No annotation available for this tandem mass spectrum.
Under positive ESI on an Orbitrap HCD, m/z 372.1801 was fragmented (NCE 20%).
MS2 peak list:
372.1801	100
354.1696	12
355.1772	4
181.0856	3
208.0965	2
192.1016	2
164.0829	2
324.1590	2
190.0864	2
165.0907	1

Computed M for [M+H]+: 372.1801 - 1.0073 = 371.1728
Exam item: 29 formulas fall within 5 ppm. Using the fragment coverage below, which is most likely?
C19H27F2NO2S -0.6 ppm, 100%
C21H25NO5 -1.2 ppm, 100%
C12H27FN5O5P -1.5 ppm, 73%
C13H27ClFN5O4 -2.0 ppm, 73%
C14H25N7O3S -3.1 ppm, 100%
Coverage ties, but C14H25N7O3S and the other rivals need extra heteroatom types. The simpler C21H25NO5 is right (-1.2 ppm; RDBE 10).
Formulas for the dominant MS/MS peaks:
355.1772 C21H25NO4+, loss of HO
354.1696 C21H24NO4+, loss of water (H2O)
Likely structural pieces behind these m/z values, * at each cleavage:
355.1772 *[N+]12CCc3cc(OC)c(OC)cc3C1Cc1ccc(OC)c(OC)c1C2
354.1696 *[N+]12CCc3cc(OC)c(OC)cc3C1Cc1ccc(OC)c(OC)c1C2
It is Corynoxidine, C21H25NO5; SMILES string COc1cc2c(cc1OC)C1Cc3ccc(OC)c(OC)c3C[N+]1([O-])CC2.
Predicted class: Alkaloids and derivatives > Protoberberine alkaloids and derivatives
What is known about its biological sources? Stephania rotunda, Stephania glabra, Berberis nummularia, Berberis integerrima, among others
